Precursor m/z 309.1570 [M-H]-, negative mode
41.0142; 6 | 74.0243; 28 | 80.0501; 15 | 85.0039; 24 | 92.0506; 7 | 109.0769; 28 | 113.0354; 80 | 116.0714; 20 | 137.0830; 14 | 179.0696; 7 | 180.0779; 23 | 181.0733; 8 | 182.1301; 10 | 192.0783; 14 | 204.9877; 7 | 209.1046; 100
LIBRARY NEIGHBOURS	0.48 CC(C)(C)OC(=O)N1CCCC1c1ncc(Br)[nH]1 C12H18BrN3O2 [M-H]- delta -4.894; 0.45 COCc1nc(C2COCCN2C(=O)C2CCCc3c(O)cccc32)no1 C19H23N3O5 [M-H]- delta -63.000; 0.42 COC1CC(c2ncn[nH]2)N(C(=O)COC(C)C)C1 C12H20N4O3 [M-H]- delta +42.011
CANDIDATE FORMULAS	C14H22N4O4 (+0.6 ppm), C12H24F2N4OS (+1.2 ppm), C11H23FN4O5 (-3.1 ppm), C7H19F5N8 (-3.2 ppm), C15H23FN4S (+4.9 ppm); 13 CHNOPSFCl formulas within 5 ppm
FORMULA	C14H22N4O4
SMILES	CCCOCC(=O)N1CCCC1c1n[nH]nc1C(=O)OCC
INSTRUMENT	Orbitrap ID-X
COLLISION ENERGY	NCE 45
